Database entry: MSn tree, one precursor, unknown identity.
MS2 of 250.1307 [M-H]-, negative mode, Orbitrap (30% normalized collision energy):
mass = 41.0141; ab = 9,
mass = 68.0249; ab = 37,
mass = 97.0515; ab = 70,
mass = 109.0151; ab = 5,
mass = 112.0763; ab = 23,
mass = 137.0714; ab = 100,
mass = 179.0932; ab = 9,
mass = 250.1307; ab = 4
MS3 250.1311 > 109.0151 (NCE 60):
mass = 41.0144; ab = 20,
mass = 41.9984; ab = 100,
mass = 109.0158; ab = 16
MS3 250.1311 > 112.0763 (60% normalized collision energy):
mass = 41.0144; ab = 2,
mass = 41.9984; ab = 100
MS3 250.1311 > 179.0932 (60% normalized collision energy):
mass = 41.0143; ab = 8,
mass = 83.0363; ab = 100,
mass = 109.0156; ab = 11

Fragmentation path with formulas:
C11H16N5O2- -(C8H15NO)-> C3HN4O-
C11H16N5O2- -(C5H6N4O)-> C6H10NO-
C11H16N5O2- -(C3H5NO)-> C8H11N4O-
FORMULA: C11H17N5O2
SMILES: CNC(=O)Cn1cnc(NC(=O)CCC2CC2)n1
